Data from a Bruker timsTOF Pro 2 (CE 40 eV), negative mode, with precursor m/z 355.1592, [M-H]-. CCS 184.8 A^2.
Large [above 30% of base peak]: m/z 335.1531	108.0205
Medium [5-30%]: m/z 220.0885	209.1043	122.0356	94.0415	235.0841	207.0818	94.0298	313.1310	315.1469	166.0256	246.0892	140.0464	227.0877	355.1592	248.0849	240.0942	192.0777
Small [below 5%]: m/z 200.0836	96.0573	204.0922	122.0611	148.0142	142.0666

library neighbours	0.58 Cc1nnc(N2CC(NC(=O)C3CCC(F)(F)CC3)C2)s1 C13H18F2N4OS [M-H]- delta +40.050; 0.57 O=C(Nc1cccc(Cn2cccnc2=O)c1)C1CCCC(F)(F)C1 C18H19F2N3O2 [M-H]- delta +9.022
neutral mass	356.1660
formula	C16H22F2N4O3
fragments	335.1531 C16H20FN4O3-; 315.1469 C16H19N4O3-; 235.0841 C10H11N4O3-; 209.1043 C9H13N4O2-; 122.0356 C5H4N3O-; 108.0205 C4H2N3O-; 94.0415 C4H4N3-; 94.0298 C5H4NO-
smiles	O=C(Nc1ccn(CC(=O)N2CCOCC2)n1)C1CCC(F)(F)CC1
name	4,4-difluoro-N-{1-[2-(morpholin-4-yl)-2-oxoethyl]-1H-pyrazol-3-yl}cyclohexane-1-carboxamide
